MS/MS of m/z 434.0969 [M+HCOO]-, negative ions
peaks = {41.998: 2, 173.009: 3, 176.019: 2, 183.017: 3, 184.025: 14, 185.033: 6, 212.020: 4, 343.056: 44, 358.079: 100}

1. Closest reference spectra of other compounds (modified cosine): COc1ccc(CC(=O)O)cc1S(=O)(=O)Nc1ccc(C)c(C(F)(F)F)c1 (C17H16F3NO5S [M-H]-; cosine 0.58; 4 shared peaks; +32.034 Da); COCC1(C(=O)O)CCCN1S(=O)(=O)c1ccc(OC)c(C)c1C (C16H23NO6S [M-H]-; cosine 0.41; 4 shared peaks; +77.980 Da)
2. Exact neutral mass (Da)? 389.0987
3. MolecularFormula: C19H14F3N3O3
4. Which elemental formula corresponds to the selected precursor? C20H15F3N3O5-
5. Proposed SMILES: C1(=O)N(c2ccc(C#N)c(C(F)(F)F)c2)C(=O)N(C)C1(CO)c1ccccc1
6. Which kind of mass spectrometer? Orbitrap ID-X, MSn scans merged into one pseudo-MS2
7. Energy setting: NCE 15/20/40/60 merged
